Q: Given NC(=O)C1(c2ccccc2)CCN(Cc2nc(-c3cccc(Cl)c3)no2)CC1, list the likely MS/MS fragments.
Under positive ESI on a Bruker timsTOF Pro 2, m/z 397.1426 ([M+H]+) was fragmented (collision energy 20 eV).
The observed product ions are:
medium (5 to 30%)	352.122 [C20H19ClN3O+],380.116 [C21H19ClN3O2+],172.113 [C12H14N+],397.143 [C21H22ClN4O2+],222.044 [C10H9ClN3O+]
large (over 30%)	217.134 [C13H17N2O+]
CCS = 199.4
